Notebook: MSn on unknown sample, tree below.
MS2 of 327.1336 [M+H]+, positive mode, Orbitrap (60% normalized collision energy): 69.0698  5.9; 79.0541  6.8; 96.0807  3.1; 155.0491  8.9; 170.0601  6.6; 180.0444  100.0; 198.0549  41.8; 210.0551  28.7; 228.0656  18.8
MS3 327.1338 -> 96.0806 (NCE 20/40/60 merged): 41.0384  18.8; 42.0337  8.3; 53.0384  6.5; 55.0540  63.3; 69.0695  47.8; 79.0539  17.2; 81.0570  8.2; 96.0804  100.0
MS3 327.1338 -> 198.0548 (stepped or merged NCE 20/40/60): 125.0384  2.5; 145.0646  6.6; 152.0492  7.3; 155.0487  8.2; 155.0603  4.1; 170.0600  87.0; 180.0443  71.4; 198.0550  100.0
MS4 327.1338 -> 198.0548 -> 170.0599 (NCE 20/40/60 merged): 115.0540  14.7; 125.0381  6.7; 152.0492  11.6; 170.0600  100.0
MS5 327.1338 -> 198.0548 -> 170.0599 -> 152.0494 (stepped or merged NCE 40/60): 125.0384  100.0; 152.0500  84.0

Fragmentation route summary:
C18H19N2O4+ -(C12H9NO4)-> C6H10N+
C18H19N2O4+ -(C6H11NO2)-> C12H8NO2+ -(CO)-> C11H8NO+ -(H2O)-> C11H6N+
Provide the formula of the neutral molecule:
C18H18N2O4
Please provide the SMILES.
O=C(CCCCCN1C(=O)c2cccc3cccc(c23)C1=O)NO
Name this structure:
scriptaid
